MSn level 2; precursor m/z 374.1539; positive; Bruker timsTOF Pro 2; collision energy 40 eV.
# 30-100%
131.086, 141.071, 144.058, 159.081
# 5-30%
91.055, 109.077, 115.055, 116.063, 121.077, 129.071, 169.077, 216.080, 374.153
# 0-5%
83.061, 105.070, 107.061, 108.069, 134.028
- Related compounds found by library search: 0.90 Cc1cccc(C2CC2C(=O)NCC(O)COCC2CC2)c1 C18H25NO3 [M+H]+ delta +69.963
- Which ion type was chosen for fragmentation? [M+H]+
- Mass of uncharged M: 373.1460
- Which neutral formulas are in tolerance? C17H17F2N7O (+1.0 ppm), C19H23N3O3S (+1.6 ppm), C10H24ClN7O6 (-2.8 ppm), C16H21F2N3O5 (+4.5 ppm); 88 CHNOPSFCl formulas within 10 ppm
- So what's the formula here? C19H23N3O3S
- Write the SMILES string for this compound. c1ccc(C2CC2C(=O)N2CCS(=O)(=O)CC2c2cnn(C)c2)c(C)c1
